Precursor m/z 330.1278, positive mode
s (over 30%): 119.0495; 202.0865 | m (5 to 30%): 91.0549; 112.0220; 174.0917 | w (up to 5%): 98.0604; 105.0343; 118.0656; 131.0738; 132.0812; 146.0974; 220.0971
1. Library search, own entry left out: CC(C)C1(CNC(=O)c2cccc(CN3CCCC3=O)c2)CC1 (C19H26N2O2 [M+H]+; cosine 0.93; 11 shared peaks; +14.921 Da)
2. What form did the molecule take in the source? [M+H]+
3. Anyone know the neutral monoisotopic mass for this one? 329.1198
4. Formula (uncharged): C17H19N3O2S
5. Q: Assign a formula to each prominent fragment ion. 202.0865 C12H12NO2+; 119.0495 C8H7O+; 91.0549 C7H7+
6. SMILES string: Cc1csc(CNC(=O)c2cccc(CN3CCCC3=O)c2)n1
7. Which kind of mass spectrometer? Bruker timsTOF Pro 2
8. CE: 40 eV
9. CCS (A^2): 181.4
